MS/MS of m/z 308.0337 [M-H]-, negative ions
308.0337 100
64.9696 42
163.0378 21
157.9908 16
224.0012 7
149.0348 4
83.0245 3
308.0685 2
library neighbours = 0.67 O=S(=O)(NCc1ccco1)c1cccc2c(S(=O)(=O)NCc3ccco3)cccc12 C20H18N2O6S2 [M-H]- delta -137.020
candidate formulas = C15H16ClNS2 (-0.9 ppm), C12H11N3O5S (-3.1 ppm), C9H13Cl2F4N3 (-4.2 ppm), C18H9F2NS (-4.5 ppm); 36 CHNOPSFCl formulas within 5 ppm
formula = C12H11N3O5S
fragments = 224.0012 C9H6NO4S-, 157.9908 C5H4NO3S-, 149.0348 C7H5N2O2-, 64.9696 HO2S-
groups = sulfonamide; furan
smiles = Cc1nnc(-c2ccc(S(=O)(=O)NCc3ccco3)o2)o1
name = N-[(FURAN-2-YL)METHYL]-5-(5-METHYL-1,3,4-OXADIAZOL-2-YL)FURAN-2-SULFONAMIDE
instrument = Orbitrap ID-X
collision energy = 20% (normalized)
